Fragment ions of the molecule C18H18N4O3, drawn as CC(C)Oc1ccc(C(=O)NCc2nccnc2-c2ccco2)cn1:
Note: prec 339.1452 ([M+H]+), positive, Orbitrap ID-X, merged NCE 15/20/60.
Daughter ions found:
122.0234/100[C6H4NO2+] 297.0984/80[C15H13N4O3+] 176.0818/28[C9H10N3O+] 159.0551/24[C9H7N2O+] 131.0602/19[C8H7N2+] 339.1434/19[C18H19N4O3+] 164.0704/18[C9H10NO2+] 94.0285/5[C5H4NO+]
